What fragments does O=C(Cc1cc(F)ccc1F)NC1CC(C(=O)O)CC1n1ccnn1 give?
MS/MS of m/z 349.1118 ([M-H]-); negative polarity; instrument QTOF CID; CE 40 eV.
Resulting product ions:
68.0265(43); 107.0308(6); 123.0923(5); 126.0567(35); 127.0371(41); 167.0822(3); 195.0888(100)
